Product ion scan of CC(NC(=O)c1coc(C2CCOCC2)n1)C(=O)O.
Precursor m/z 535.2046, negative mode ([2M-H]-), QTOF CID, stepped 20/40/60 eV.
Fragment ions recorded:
267.098 100 C12H15N2O5-
152.071 9 C8H10NO2-
223.107 4 C11H15N2O3-
